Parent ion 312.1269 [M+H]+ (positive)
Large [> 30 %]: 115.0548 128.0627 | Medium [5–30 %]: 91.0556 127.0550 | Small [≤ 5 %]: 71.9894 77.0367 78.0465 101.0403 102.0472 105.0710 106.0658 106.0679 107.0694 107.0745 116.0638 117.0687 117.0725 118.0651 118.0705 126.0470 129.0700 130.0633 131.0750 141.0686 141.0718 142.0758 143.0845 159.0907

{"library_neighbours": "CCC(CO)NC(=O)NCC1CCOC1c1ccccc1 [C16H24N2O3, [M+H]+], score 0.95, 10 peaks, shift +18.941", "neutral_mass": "311.1191", "formula": "C15H21NO4S", "name": "2-(ethanesulfonyl)-N-{[(2R,3S)-2-phenyloxolan-3-yl]methyl}acetamide", "smiles": "C1COC(c2ccccc2)C1CNC(=O)CS(=O)(=O)CC", "instrument": "Bruker timsTOF Pro 2", "collision_energy": "60 eV", "ccs": "171.3"}
